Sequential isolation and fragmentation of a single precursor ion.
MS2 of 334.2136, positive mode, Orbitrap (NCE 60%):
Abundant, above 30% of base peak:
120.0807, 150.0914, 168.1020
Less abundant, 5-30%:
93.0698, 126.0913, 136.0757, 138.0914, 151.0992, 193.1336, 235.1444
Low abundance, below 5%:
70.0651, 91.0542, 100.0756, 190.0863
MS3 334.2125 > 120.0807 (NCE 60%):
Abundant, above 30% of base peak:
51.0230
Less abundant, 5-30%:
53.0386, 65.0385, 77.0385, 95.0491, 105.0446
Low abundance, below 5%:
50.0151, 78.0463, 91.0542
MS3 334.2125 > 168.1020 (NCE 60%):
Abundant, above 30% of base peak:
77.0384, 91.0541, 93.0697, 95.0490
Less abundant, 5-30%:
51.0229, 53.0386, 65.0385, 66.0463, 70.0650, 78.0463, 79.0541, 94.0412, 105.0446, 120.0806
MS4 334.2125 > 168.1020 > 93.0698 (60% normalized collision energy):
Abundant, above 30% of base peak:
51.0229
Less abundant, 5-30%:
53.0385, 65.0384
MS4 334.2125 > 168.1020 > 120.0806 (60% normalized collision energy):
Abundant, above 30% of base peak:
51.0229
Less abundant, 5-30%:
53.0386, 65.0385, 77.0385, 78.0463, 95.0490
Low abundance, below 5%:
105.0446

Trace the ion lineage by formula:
C18H28N3O3+ -(C10H18N2O3)-> C8H10N+
C18H28N3O3+ -(C9H14N2O)-> C9H14NO2+ -(CH4O2)-> C8H10N+
1. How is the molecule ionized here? [M+H]+
2. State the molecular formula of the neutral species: C18H27N3O3
3. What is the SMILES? C1CN(Cc2ncc(C)c(OC)c2C)CC(C(=O)N2CCCC2)O1
